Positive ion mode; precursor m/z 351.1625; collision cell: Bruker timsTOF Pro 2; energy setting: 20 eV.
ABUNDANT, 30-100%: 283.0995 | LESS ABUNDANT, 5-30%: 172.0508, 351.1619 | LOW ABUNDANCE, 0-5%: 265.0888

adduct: [M+H]+
candidate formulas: C12H26N6O2S2 (-1.8 ppm), C20H19FN4O (+2.7 ppm), C13H16F2N10 (+7.1 ppm), C10H23N8O4P (-7.9 ppm); 61 CHNOPSFCl formulas within 10 ppm
formula: C20H19FN4O
precursor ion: C20H20FN4O+
fragments: 283.0995 C15H12FN4O+, 172.0508 C9H6N3O+
smiles: O=C(c1ncn(-c2ccccc2)n1)N(c1cccc(F)c1)C1CCCC1
name: N-cyclopentyl-N-(3-fluorophenyl)-1-phenyl-1H-1,2,4-triazole-3-carboxamide
